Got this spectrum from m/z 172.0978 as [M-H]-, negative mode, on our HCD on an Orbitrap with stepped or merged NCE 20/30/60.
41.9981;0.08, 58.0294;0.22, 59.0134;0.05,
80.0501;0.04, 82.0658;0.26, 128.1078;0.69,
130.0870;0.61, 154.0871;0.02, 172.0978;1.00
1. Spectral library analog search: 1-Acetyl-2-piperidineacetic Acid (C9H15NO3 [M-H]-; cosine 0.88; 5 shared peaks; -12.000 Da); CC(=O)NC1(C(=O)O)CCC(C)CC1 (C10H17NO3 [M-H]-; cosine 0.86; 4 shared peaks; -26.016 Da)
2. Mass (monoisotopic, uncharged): 173.1052
3. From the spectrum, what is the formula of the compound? C8H15NO3
4. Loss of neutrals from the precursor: C2H2O (ketene) to 130.0870; CO2 (carbon dioxide) to 128.1078
5. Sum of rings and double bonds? 2
6. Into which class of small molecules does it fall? Fatty acids and conjugates
7. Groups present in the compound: carboxylic acid, amide
8. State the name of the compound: 6-Acetamidohexanoic acid
9. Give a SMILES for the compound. CC(=O)NCCCCCC(=O)O
